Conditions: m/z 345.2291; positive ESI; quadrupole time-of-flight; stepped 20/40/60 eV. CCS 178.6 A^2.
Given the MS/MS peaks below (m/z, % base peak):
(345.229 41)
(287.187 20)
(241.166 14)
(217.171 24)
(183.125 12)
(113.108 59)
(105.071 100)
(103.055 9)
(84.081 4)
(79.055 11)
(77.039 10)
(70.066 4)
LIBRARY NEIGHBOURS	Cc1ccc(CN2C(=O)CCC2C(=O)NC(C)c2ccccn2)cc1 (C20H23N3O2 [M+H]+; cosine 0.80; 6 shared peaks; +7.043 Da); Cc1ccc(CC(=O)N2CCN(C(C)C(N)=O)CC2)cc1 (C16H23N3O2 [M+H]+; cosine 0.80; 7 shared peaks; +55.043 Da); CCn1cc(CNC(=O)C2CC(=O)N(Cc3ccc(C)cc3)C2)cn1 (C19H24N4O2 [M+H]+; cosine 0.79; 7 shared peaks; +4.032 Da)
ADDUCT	[M+H]+
NEUTRAL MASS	344.2212
FORMULA	C19H28N4O2
GROUPS	methoxy, tertiary amine, benzene ring
SMILES	COC(C)c1noc(CN2CCCN(C(C)c3ccccc3)CC2)n1
